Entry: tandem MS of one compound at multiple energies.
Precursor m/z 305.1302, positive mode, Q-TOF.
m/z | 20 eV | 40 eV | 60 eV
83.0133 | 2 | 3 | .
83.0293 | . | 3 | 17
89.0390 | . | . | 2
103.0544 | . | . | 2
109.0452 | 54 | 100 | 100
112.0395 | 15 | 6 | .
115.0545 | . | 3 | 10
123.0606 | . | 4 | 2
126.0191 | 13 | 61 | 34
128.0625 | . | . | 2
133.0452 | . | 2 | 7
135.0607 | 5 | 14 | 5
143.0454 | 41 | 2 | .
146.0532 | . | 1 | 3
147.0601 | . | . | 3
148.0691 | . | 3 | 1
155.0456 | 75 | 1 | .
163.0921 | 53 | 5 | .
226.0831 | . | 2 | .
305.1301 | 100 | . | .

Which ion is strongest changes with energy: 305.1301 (C16H18FN2O3+) at the low end, 109.0452 (C7H6F+) at the high end.
1. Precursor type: [M+H]+
2. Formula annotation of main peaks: 163.0921 C11H12F+; 155.0456 C6H7N2O3+; 143.0454 C5H7N2O3+; 135.0607 C9H8F+; 126.0191 C5H4NO3+; 112.0395 C5H6NO2+; 109.0452 C7H6F+
3. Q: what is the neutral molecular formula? C16H17FN2O3
4. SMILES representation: O=C(c1cc(CO)on1)N1CCCC1Cc1ccc(F)cc1
5. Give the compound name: (3-{2-[(4-fluorophenyl)methyl]pyrrolidine-1-carbonyl}-1,2-oxazol-5-yl)methanol
